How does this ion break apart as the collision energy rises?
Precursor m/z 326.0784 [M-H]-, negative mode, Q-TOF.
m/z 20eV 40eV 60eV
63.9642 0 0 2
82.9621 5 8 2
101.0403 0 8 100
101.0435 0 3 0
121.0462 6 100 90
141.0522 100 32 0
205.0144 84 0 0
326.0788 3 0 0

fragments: 205.0144 C8H7F2O2S-; 141.0522 C8H7F2-; 121.0462 C8H6F-
formula: C14H15F2N3O2S
smiles: O=S(=O)(Cc1ccc(C(F)F)cc1)Cc1nc(C2CC2)n[nH]1
name: 3-cyclopropyl-5-({[4-(difluoromethyl)phenyl]methanesulfonyl}methyl)-1H-1,2,4-triazole
